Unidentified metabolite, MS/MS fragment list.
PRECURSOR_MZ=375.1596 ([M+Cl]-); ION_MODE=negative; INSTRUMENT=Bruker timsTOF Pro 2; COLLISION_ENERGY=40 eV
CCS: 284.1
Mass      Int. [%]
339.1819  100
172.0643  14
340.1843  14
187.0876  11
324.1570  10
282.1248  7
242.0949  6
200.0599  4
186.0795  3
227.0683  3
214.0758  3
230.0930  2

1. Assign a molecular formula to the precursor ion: C19H24ClN4O2-
2. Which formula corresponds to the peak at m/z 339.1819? C19H23N4O2-
3. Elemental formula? C19H24N4O2
4. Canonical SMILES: COc1cccc(-c2nc(C(=O)NC3CC34CCNCC4)c(C)[nH]2)c1
